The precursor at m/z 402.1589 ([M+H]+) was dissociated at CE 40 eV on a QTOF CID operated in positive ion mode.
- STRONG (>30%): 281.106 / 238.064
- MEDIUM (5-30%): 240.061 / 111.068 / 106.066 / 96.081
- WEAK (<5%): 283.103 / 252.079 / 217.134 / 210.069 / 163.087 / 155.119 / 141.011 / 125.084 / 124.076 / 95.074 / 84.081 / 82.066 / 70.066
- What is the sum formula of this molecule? C21H24ClN3O3
- Suggested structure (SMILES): O=C(CN1CCC(NC(=O)COc2ccc(Cl)cc2)CC1)Nc1ccccc1
